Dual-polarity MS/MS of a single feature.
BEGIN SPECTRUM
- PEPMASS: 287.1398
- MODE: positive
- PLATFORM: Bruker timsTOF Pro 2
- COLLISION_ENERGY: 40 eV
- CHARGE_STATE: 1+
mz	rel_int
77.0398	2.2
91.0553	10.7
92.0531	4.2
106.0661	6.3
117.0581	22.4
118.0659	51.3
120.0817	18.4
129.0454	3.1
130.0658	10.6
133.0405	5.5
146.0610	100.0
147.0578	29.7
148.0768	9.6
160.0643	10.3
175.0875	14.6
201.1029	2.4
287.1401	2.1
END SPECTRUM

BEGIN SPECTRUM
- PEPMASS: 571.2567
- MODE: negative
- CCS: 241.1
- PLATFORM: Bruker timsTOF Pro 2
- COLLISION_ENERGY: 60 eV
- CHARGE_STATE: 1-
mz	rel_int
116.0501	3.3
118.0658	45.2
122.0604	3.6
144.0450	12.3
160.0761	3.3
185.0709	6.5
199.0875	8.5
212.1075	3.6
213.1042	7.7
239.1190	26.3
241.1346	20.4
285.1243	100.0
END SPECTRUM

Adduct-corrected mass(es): 286.1325 from 287.1398 as [M+H]+; 286.1320 from 571.2567 as [2M-H]-.
Formula	C16H18N2O3
Fragments	from the [2M-H]- precursor, 285.1243 C16H17N2O3-; 241.1346 C15H17N2O-; 239.1190 C15H15N2O-; 144.0450 C9H6NO-; 118.0658 C8H8N-
Smiles	O=C(O)C1C2CCN(C(=O)c3cccnc3C3CC3)CC21
